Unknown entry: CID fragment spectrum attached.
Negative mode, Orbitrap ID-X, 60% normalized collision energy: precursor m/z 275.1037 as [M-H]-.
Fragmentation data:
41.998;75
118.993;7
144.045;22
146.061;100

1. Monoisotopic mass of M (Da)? 276.1110
2. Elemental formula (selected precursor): C14H15N2O4-
3. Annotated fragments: 146.061 C9H8NO-, 41.998 CNO-
4. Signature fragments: 41.998 = cyanate
5. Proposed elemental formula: C14H16N2O4
6. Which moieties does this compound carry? carboxylic acid, amide, lactam, benzene ring
7. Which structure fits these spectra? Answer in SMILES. O=C(O)CCCNC(=O)c1ccc2c(c1)CCC(=O)N2
